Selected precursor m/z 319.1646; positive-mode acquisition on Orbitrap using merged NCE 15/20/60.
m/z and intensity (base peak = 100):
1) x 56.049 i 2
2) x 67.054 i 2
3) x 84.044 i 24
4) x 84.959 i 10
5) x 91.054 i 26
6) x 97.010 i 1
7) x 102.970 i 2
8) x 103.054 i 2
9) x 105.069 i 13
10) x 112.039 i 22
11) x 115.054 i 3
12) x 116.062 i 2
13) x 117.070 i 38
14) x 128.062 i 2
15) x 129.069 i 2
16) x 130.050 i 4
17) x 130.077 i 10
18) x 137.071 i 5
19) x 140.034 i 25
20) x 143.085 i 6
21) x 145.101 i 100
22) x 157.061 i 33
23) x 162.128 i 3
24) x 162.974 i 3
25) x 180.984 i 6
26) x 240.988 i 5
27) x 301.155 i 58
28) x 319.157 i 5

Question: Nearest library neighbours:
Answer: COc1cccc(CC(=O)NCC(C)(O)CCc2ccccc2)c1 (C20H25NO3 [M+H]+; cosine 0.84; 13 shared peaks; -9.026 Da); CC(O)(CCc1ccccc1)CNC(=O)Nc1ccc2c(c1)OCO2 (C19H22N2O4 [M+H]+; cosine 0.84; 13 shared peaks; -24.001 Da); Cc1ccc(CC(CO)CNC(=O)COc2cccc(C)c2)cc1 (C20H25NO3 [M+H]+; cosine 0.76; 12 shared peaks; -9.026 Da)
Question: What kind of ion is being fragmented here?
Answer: [M+H]+
Question: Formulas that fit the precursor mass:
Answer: C12H23ClN6O2 (+0.7 ppm), C15H24F2N2OS (-1.3 ppm), C17H22N2O4 (-2.0 ppm), C9H24ClFN6O3 (-2.9 ppm), C17H25ClF2O (+3.5 ppm); 18 CHNOPSFCl formulas within 5 ppm
Question: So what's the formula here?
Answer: C17H22N2O4
Question: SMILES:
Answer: C(CC(C)(O)CNC(=O)CN1C(=O)CCC1=O)c1ccccc1
